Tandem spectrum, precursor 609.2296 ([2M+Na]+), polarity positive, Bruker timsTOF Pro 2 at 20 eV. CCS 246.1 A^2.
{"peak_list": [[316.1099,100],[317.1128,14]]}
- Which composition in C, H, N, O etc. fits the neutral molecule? C14H19N3O2S
